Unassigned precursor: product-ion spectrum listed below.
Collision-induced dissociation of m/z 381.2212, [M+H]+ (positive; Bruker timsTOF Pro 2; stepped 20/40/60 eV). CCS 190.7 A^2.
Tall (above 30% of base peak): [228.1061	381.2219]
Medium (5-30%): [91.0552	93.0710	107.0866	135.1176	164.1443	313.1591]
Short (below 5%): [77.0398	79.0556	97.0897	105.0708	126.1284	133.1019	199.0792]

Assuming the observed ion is [M+H]+, M is 381.2212 - 1.0073 = 380.2139 Da.
Formula: C20H32N2O3S, +1.5 ppm, RDBE 6 (one of 50 candidates at 10 ppm).
Annotated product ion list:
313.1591 C15H25N2O3S+, loss of C5H8
228.1061 C11H18NO2S+, loss of C9H15NO
164.1443 C11H18N+, loss of C9H15NO3S
135.1176 C10H15+, loss of C10H18N2O3S
107.0866 C8H11+, loss of C12H22N2O3S
97.0897 C6H11N+, loss of C14H22NO3S
93.0710 C7H9+, loss of C13H24N2O3S
91.0552 C7H7+, loss of C13H26N2O3S
79.0556 C6H7+, loss of C14H26N2O3S
Substructure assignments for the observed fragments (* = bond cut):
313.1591 *N(C(=O)CN1C2CC3CCC2(CS1(=O)=O)C3(C)C)C1CC1
228.1061 *CN1C2CC3CCC2(CS1(=O)=O)C3(C)C
135.1176 *CC12CCC(CC1*)C2(C)C
With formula C20H32N2O3S, the structure that explains the spectrum is CC1(C)C2CCC13CS(=O)(=O)N(CC(=O)N(C1CCCC1)C1CC1)C3C2.
Note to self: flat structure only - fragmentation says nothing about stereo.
